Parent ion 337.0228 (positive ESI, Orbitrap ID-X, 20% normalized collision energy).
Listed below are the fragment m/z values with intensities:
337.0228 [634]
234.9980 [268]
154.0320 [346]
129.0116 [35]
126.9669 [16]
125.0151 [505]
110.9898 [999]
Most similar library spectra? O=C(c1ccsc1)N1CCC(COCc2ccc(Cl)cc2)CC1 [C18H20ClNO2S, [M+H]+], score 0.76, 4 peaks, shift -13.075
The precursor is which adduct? [M+H]+
Candidate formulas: C15H13ClN2OS2 (-0.8 ppm), C11H12O10S (+1.2 ppm), C18H3F3N2O2 (+2.6 ppm); 62 CHNOPSFCl formulas within 5 ppm
So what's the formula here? C15H13ClN2OS2
Structural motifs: amide; thioether; benzene ring; thiophene; aryl chloride
Write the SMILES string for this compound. O=C(c1cccs1)N1CCN=C1SCc1ccccc1Cl
